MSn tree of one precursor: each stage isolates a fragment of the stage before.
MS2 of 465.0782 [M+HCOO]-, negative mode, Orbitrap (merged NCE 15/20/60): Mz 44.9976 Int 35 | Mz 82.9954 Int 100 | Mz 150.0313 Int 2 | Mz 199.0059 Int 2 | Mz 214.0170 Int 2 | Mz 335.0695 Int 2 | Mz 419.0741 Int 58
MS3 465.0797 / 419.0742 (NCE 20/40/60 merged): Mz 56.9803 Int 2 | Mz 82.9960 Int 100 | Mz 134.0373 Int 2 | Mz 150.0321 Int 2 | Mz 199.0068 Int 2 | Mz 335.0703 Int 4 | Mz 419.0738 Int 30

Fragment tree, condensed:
C20H21N2O7S2-, minus CH2O2 gives C19H19N2O5S2-
Question: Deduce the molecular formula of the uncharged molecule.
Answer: C19H20N2O5S2
Question: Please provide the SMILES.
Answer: O=C(NC1CC2CC1CN2S(=O)(=O)c1ccc2c(c1)OCCO2)c1cccs1
